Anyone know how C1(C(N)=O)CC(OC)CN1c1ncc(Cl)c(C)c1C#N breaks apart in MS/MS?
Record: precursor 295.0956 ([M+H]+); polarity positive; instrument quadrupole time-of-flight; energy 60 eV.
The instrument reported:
67.041/9 (C4H5N+), 123.996/9 (C6H3ClN+), 129.059/11, 143.061/10, 151.007/20 (C7H4ClN2+), 155.061/55, 156.069/100, 176.014/44, 181.067/14, 182.071/35, 183.079/96, 190.029/22, 191.036/45, 218.049/74 (C11H9ClN3+)
Collision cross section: 162.8
